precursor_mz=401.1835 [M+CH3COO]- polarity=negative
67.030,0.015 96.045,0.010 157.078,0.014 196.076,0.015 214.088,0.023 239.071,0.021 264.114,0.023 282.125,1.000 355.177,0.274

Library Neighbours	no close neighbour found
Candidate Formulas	C18H22N4O3 (+1.3 ppm), C13H25F3N4OS (-1.4 ppm), C18H30O2S2 (+2.7 ppm), C17H26O7 (+5.2 ppm); 50 CHNOPSFCl formulas within 10 ppm
Formula	C18H22N4O3
Fragments	282.125 C16H16N3O2-
Smiles	CNC(=O)c1ccc(CN(CC(=O)Nc2cc(C)on2)C2CC2)cc1
Instrument	Bruker timsTOF Pro 2
Collision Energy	stepped 20/40/60 eV
Ccs	203.7
